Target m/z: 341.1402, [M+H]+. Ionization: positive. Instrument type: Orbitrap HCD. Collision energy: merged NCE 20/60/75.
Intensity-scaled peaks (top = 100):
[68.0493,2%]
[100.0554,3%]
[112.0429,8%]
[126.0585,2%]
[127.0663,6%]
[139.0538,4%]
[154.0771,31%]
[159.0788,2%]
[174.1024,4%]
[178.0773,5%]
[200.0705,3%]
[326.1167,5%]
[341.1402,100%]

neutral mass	340.1336
formula	C18H17FN4O2
groups	imide, benzene ring, pyrrolidine, pyrimidine, aryl fluoride
smiles	CCc1ncnc(N2CC3C(=O)N(c4ccccc4)C(=O)C3C2)c1F
name	5-(6-ethyl-5-fluoropyrimidin-4-yl)-2-phenyl-octahydropyrrolo[3,4-c]pyrrole-1,3-dione
